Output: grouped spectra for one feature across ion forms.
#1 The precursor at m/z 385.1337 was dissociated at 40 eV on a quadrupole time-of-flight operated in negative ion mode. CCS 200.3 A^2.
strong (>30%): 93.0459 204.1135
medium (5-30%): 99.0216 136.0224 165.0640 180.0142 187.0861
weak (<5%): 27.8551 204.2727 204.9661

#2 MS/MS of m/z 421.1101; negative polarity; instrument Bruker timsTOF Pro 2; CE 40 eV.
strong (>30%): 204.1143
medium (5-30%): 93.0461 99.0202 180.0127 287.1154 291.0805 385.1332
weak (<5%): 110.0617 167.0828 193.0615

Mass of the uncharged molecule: 386.1410 from 385.1337 as [M-H]-; 386.1407 from 421.1101 as [M+Cl]-.
formula: C19H22N4O3S
fragments: from the [M-H]- precursor, 204.1135 C11H14N3O-, 180.0142 C8H6NO2S-, 136.0224 C7H6NS-, 99.0216 C3H3N2O2-, 93.0459 C5H5N2-
smiles: Cc1ccc(C(=O)NCC(=O)N2CCC(C(=O)Nc3ccncc3)CC2)s1
